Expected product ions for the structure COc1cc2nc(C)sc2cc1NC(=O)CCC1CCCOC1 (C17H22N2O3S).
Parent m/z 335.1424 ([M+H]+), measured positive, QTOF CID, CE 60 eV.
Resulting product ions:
151.033:8[C7H7N2S+] 152.040:8[C7H8N2S+] 164.017:8[C8H6NOS+] 165.996:18 179.029:8[C8H7N2OS+] 180.036:100[C8H8N2OS+] 193.044:12[C9H9N2OS+] 207.023:61
